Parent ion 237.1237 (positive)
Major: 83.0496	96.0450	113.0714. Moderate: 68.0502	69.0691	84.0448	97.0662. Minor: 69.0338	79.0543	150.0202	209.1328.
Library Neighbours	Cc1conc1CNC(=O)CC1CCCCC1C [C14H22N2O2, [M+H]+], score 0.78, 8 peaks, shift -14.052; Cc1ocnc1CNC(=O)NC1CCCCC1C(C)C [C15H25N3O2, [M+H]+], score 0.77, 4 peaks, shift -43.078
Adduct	[M+H-H2O]+
Candidate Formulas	C12H24ClFS (-0.5 ppm), C12H18N2O4 (+1.3 ppm), C10H20F2N2OS (+2.2 ppm), C13H14N6 (-4.0 ppm), C7H19ClN6O2 (+4.7 ppm); 15 CHNOPSFCl formulas within 10 ppm
Formula	C12H18N2O4
Precursor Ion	C12H17N2O3+
Smiles	Cc1conc1CNC(=O)CC(C)(C)CC(=O)O
Name	3,3-dimethyl-4-{[(4-methyl-1,2-oxazol-3-yl)methyl]carbamoyl}butanoic acid
Instrument	Bruker timsTOF Pro 2
Collision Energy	40 eV
Ccs	158.0
